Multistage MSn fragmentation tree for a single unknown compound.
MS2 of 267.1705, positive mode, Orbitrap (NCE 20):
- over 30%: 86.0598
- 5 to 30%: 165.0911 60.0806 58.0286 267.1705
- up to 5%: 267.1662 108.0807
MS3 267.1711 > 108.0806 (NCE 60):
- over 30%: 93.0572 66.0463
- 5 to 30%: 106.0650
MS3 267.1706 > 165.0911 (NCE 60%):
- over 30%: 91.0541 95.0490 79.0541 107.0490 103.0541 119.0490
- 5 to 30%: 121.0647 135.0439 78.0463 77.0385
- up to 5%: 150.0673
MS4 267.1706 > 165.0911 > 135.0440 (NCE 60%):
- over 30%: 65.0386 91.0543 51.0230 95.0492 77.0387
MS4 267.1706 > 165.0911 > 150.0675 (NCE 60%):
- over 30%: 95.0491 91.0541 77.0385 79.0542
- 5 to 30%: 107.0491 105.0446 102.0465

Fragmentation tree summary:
C14H23N2O3+ -(C4H10N2O)-> C10H13O2+ -(C2H6)-> C8H7O2+
C14H23N2O3+ -(C4H10N2O)-> C10H13O2+ -(CH3)-> C9H10O2+
Adduct: [M+H]+
Formula: C14H22N2O3
Smiles: CCN(C)C(=O)NCCc1ccc(OC)c(OC)c1
